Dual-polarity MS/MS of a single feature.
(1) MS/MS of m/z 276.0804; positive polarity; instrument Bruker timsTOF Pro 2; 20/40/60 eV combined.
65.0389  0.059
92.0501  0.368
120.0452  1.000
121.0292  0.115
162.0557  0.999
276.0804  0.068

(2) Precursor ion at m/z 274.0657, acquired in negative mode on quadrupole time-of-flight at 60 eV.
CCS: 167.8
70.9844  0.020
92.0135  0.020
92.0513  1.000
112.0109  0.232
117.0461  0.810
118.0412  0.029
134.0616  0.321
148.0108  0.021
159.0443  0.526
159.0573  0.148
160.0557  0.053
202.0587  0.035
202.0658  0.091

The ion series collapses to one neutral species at 275.0731 from 276.0804 as [M+H]+; 275.0730 from 274.0657 as [M-H]-.
- Chemical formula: C13H13N3O2S
- What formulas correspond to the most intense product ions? from the [M+H]+ precursor, 162.0557 C9H8NO2+, 120.0452 C7H6NO+, 92.0501 C6H6N+
- Putative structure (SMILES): c1(C(=O)Nc2ncc(C)s2)ccc(NC(C)=O)cc1
- Name: 4-acetamido-N-(5-methyl-1,3-thiazol-2-yl)benzamide
